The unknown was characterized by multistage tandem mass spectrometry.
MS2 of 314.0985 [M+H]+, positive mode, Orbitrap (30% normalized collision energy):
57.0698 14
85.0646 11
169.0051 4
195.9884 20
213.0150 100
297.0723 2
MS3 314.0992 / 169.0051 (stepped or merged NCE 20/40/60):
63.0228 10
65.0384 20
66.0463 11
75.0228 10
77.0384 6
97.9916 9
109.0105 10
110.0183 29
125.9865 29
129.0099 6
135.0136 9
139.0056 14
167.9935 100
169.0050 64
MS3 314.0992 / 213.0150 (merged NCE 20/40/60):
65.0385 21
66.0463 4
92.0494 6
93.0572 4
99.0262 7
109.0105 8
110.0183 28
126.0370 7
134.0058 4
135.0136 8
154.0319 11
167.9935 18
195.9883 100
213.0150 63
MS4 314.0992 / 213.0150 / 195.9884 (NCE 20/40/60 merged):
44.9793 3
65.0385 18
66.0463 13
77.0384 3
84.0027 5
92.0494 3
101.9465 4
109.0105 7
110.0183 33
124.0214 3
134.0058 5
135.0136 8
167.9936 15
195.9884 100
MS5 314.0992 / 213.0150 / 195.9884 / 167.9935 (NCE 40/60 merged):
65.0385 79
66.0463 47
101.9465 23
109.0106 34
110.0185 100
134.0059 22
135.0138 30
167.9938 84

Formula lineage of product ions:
C13H20N3O2S2+, minus C5H11NO gives C8H9N2OS2+, minus H3N gives C8H6NOS2+, minus CO gives C7H6NS2+
Question: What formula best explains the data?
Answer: C13H19N3O2S2
Question: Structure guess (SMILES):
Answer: Cc1sc(NC(=S)NC(=O)CC(C)C)c(C(N)=O)c1C
